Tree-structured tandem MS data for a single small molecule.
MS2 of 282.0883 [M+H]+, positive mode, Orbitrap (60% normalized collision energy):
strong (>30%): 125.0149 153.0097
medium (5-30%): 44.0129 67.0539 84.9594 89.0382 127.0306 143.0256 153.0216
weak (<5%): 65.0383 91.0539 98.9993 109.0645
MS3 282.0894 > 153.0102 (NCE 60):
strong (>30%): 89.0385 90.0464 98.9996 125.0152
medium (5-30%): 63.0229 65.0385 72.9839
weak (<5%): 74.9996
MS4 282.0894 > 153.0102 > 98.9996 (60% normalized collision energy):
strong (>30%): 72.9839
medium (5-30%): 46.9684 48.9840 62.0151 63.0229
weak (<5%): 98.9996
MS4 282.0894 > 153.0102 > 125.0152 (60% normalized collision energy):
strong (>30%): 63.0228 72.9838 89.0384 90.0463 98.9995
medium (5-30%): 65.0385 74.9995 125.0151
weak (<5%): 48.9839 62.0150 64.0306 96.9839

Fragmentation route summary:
C14H17ClNO3+ -(C6H11NO2)-> C8H6ClO+ -(C3H2O)-> C5H4Cl+
C14H17ClNO3+ -(C6H11NO2)-> C8H6ClO+ -(CO)-> C7H6Cl+
formula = C14H16ClNO3
smiles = Cc1ccc(C(=O)NC2CCC(C(=O)O)C2)cc1Cl
